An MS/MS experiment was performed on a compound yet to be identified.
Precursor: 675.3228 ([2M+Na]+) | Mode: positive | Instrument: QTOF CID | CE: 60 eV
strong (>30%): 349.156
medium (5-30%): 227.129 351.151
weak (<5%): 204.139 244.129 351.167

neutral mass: 326.1664
precursor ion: C32H52N4NaO6S2+
fragments: 349.156 C16H26N2NaO3S+
formula: C16H26N2O3S
rdbe: 5
groups: amide, sulfonamide, benzene ring
name: 2,2-dimethyl-N-[(2-{[(propan-2-yl)sulfamoyl]methyl}phenyl)methyl]propanamide
smiles: CC(C)NS(=O)(=O)Cc1ccccc1CNC(=O)C(C)(C)C
